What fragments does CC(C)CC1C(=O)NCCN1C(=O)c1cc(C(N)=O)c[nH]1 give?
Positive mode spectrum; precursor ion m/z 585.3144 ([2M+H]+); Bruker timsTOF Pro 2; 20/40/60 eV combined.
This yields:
peak_mz = np.array([86.0949, 129.1391, 163.0509, 180.0785, 248.1387, 265.1677, 276.1339, 277.1313, 293.1624])
rel_int = np.array([4, 14, 16, 25, 34, 3, 100, 3, 57])
ann = ["C5H12N+", "C7H17N2+", "C8H7N2O2+", "C8H10N3O2+", "C13H18N3O2+", "C13H21N4O2+", "C14H18N3O3+", "C13H17N4O3+", "C14H21N4O3+"]
